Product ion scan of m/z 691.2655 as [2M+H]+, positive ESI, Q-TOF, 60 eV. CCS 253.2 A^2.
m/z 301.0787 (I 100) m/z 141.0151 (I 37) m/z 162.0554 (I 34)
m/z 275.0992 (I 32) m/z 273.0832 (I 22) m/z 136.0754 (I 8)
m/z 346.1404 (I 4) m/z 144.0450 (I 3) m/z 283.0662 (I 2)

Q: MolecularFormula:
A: C18H17F2N3O2
Q: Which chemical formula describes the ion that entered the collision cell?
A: C36H35F4N6O4+
Q: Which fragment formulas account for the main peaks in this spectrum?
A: 301.0787 C16H11F2N2O2+, 275.0992 C15H13F2N2O+, 273.0832 C15H11F2N2O+
Q: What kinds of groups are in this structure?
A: amide, urea, benzene ring, aryl fluoride
Q: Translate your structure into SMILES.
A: CCNC(=O)N1CCc2ccc(NC(=O)c3cccc(F)c3F)cc21
